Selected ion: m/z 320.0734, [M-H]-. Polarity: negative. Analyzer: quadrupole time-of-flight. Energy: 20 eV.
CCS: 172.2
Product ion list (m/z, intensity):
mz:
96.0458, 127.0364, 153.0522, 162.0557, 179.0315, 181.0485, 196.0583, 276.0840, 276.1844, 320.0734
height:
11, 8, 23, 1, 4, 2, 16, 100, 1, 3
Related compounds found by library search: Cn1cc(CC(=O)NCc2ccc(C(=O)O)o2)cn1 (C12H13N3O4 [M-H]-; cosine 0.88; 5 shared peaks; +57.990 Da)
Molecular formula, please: C16H13F2NO4
What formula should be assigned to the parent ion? C16H12F2NO4-
What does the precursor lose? CO2 (carbon dioxide) to 276.0840
Putative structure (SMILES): O=C(O)c1ccc(CNC(=O)C2CC2c2ccc(F)c(F)c2)o1
